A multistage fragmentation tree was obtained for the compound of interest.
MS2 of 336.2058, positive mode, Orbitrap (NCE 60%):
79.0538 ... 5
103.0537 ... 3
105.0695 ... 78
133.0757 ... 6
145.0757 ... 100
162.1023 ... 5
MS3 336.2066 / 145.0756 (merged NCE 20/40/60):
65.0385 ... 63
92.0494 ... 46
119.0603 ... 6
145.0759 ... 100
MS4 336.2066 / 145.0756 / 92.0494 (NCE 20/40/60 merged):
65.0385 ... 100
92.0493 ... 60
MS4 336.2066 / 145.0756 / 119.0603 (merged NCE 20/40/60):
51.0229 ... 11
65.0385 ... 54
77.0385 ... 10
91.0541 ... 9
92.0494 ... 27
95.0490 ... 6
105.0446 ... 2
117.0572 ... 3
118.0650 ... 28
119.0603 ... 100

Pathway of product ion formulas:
C21H26N3O+, minus C12H17NO gives C9H9N2+, minus C3H3N gives C6H6N+
C21H26N3O+, minus C12H17NO gives C9H9N2+, minus C2H2 gives C7H7N2+
Which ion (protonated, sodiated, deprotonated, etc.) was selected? [M+H]+
What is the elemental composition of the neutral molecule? C21H25N3O
Compound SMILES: CC(C)C(=O)NCCc1nc2ccccc2n1C(C)c1ccccc1
